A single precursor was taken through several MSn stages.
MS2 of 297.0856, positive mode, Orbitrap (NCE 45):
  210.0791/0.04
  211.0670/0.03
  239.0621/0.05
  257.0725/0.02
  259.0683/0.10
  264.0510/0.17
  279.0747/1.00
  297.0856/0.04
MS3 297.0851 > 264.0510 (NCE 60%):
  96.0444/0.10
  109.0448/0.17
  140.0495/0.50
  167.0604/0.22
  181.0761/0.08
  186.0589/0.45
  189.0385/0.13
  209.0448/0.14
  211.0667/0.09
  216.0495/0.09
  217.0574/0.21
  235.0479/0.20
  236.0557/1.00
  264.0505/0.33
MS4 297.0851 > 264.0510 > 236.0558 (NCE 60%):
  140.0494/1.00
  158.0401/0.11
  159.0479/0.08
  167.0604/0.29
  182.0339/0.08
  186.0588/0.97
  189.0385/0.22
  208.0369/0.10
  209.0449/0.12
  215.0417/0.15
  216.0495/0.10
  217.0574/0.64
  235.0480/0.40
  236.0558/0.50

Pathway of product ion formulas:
C14H12F3N2O2+ -(CH5O)-> C13H7F3N2O+ -(CO)-> C12H7F3N2+
Question: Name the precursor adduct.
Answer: [M+H]+
Question: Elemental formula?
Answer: C14H11F3N2O2
Question: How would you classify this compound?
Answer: Benzene and substituted derivatives / Trifluoromethylbenzenes
Question: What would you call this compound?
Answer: Flunixin
Question: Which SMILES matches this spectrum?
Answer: Cc1c(Nc2ncccc2C(=O)O)cccc1C(F)(F)F
